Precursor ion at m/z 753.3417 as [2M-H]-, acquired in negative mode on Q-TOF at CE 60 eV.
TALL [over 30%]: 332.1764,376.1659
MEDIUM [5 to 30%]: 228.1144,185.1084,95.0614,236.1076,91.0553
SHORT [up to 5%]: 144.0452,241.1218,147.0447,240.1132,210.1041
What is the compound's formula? C22H23N3O3. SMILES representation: Cc1cc(C)n(Cc2cccc(C(=O)NC(Cc3ccccc3)C(=O)O)c2)n1. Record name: 2-({3-[(3,5-dimethyl-1H-pyrazol-1-yl)methyl]phenyl}formamido)-3-phenylpropanoic acid.
